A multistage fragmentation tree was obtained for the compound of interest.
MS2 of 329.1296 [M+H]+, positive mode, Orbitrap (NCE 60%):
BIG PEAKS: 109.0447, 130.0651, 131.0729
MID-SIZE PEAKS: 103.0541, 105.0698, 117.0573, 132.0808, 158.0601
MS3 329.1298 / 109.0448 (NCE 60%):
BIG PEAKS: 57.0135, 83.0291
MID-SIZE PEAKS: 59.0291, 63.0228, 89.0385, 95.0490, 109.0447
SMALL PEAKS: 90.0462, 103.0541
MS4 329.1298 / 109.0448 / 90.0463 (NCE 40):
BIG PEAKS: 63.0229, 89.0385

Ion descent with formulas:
C18H18FN2O3+, minus C11H12N2O3 gives C7H6F+, minus F gives C7H6+
{"formula": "C18H17FN2O3", "smiles": "C1CC1c1nc(CNC(=O)Cc2ccc(F)cc2)ccc1C(=O)O"}
